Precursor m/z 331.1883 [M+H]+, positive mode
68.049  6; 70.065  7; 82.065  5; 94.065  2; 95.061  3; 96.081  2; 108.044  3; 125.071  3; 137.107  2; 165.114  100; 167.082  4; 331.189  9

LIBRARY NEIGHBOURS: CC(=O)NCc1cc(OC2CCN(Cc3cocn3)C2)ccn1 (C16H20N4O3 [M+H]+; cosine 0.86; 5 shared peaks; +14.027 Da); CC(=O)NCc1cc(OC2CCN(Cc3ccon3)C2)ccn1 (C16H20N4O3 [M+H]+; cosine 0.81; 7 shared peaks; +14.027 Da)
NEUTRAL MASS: 330.1804
CANDIDATE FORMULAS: C16H22N6O2 (+1.8 ppm), C8H27ClN10S (-5.8 ppm), C10H27ClN6O4 (+8.5 ppm); 38 CHNOPSFCl formulas within 10 ppm
FORMULA: C16H22N6O2
SMILES: CC(=O)NCc1cc(OC2CCN(Cc3cn(C)nn3)C2)ccn1
INSTRUMENT: Bruker timsTOF Pro 2
COLLISION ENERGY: stepped 20/40/60 eV
CCS: 172.9
